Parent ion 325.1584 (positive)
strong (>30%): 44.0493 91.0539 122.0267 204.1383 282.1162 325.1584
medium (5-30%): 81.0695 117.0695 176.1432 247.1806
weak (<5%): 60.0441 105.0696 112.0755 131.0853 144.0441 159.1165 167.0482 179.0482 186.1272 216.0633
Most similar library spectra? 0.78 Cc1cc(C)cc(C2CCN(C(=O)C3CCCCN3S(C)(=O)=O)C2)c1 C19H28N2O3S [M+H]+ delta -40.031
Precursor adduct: [M+H]+
Determine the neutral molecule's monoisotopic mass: 324.1508
Which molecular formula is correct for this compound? C16H24N2O3S
Which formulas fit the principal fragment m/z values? 282.1162 C14H20NO3S+; 247.1806 C15H23N2O+; 204.1383 C13H18NO+; 176.1432 C12H18N+; 122.0267 C3H8NO2S+; 117.0695 C9H9+; 91.0539 C7H7+; 44.0493 C2H6N+
Key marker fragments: 91.0539 = benzyl/tropylium
Molecular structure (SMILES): c1ccccc1C1CCCCN(C(=O)CN(C)S(C)(=O)=O)C1
Instrument: Orbitrap ID-X
Energy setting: NCE 20/30/60 merged
